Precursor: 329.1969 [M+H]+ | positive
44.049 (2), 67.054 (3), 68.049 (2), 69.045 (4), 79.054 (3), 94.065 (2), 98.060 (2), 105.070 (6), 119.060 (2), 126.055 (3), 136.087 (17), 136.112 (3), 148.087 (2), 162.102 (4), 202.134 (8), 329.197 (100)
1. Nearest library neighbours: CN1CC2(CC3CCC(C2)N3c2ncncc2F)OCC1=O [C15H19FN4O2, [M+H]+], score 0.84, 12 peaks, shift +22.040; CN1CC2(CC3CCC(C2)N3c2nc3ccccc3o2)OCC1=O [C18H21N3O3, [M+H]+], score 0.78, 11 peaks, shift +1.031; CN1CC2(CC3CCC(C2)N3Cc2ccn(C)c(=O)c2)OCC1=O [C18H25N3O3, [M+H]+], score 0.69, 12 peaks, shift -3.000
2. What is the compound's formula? C18H24N4O2
3. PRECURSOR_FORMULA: C18H25N4O2+
4. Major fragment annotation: 202.134 C12H16N3+; 162.102 C9H12N3+; 136.112 C9H14N+; 136.087 C7H10N3+; 105.070 C8H9+; 79.054 C6H7+
5. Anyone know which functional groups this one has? lactam, piperidine, morpholine, pyrrolidine, pyrimidine
6. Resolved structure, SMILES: CN1CC2(CC3CCC(C2)N3c2ccnc(C3CC3)n2)OCC1=O
7. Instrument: Orbitrap ID-X
8. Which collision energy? merged NCE 20/60/75
